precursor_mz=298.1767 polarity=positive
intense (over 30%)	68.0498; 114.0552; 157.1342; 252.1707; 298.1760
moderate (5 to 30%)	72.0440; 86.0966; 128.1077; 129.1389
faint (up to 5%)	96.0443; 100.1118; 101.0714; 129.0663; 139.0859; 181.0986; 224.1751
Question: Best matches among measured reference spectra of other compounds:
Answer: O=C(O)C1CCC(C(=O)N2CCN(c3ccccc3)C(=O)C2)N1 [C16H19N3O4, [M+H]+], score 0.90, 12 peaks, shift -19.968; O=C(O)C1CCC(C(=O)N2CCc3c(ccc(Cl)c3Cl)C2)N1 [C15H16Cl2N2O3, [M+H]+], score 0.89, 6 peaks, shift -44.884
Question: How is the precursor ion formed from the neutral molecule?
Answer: [M+H]+
Question: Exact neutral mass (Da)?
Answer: 297.1689
Question: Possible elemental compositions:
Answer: C14H23N3O4 (+1.9 ppm), C11H24FN3O5 (-1.9 ppm), C13H28ClNO4 (-4.2 ppm), C11H27N3O4S (-9.4 ppm); 18 CHNOPSFCl formulas within 10 ppm
Question: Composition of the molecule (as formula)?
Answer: C14H23N3O4
Question: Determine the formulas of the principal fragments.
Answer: 252.1707 C13H22N3O2+, 157.1342 C8H17N2O+, 114.0552 C5H8NO2+, 72.0440 C3H6NO+, 68.0498 C4H6N+
Question: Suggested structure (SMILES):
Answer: CC(C)CN1CCN(C(=O)C2CCC(C(=O)O)N2)CC1=O
Question: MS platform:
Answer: Bruker timsTOF Pro 2
Question: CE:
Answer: stepped 20/40/60 eV
Question: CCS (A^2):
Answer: 173.6
